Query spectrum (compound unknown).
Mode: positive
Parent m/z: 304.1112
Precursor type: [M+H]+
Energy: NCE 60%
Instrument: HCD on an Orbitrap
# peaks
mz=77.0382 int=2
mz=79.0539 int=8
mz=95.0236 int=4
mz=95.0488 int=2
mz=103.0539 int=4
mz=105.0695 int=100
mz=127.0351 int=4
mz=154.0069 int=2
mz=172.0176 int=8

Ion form [M+H]+; neutral M computed as 304.1112 - 1.0073 = 303.1039.
Within 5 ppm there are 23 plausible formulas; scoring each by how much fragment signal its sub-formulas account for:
C15H17N3O2S -0.7 ppm, 97%
C13H11F2N7 -1.6 ppm, 94%
C15H14F5N -2.4 ppm, 94%
C12H15F2N3O4 +2.8 ppm, 94%
C12H18FN3O3S -4.5 ppm, 97%
Coverage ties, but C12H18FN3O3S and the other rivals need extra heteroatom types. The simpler C15H17N3O2S is right (-0.7 ppm; RDBE 9).
Taking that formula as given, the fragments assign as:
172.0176 C5H6N3O2S+, loss of C10H12
105.0695 C8H9+, loss of C7H9N3O2S
103.0539 C8H7+, loss of C7H11N3O2S
79.0539 C6H7+, loss of C9H11N3O2S
The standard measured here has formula C15H17N3O2S and structure CCOC(=O)c1cnc(SCc2ccc(C)cc2)nc1N.
